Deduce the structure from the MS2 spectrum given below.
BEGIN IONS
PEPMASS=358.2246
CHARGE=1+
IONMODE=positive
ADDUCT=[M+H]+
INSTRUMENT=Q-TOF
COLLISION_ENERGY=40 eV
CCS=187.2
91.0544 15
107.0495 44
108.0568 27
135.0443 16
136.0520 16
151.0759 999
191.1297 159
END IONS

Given [M+H]+, one obtains M = 358.2246 - 1.0073 = 357.2173 Da.
29 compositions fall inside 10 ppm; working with C19H27N5O2 (+2.4 ppm; RDBE 9).
Product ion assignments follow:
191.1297 C10H15N4+, loss of C9H13NO2
151.0759 C9H11O2+, loss of C10H17N5
107.0495 C7H7O+, loss of C12H21N5O; hydroxybenzyl
Structure: CNc1cc(N2CCCC2CNCc2ccc(OC)c(OC)c2)ncn1 (C19H27N5O2).
